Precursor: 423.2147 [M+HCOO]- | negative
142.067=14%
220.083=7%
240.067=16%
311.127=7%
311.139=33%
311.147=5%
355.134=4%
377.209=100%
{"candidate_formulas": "C21H26N6O (-0.8 ppm), C23H29F3O (-1.5 ppm), C10H28F2N8O5 (+3.8 ppm), C21H31FN2OS (+6.3 ppm); 47 CHNOPSFCl formulas within 10 ppm", "formula": "C21H26N6O", "smiles": "CC(NC(=O)N1CCC(c2ccnn2C)CC1)c1ccc(-n2cccn2)cc1", "instrument": "Bruker timsTOF Pro 2", "collision_energy": "stepped 20/40/60 eV", "ccs": "225.9"}
